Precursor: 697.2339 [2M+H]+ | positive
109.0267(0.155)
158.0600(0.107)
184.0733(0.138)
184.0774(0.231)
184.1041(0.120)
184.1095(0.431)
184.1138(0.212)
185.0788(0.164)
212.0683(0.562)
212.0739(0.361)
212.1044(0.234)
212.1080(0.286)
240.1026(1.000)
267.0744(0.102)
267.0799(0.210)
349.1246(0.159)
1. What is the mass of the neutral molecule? 348.1144
2. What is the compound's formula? C17H20N2O4S
3. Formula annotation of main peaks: 267.0799 C12H15N2O3S+; 240.1026 C15H14NO2+; 212.1080 C14H14NO+; 212.0739 C10H14NO2S+; 184.1041 C9H16N2S+
4. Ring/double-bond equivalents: 9
5. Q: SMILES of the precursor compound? Cc1ccoc1C(=O)N1CCCc2ccc(S(=O)(=O)N(C)C)cc21
6. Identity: N,N-dimethyl-1-(3-methylfuran-2-carbonyl)-1,2,3,4-tetrahydroquinoline-7-sulfonamide
7. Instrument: Bruker timsTOF Pro 2
8. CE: 60 eV
9. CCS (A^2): 249.2
